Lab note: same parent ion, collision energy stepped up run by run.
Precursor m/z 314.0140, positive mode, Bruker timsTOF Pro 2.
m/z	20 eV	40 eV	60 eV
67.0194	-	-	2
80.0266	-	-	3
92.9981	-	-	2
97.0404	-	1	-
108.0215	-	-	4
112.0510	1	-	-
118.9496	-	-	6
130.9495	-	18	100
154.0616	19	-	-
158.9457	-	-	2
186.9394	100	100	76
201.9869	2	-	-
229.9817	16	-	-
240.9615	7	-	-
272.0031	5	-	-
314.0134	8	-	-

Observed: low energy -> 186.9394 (C6H4BrO2+) base peak; high energy -> 130.9495 (C4H4Br+) base peak.
1. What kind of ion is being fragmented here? [M+H]+
2. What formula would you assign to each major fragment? 229.9817 C8H9BrNO2+; 186.9394 C6H4BrO2+; 154.0616 C6H8N3O2+; 130.9495 C4H4Br+
3. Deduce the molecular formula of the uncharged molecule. C11H12BrN3O3
4. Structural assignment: Cc1nc(CN(C)C(=O)c2oc(Br)cc2C)no1
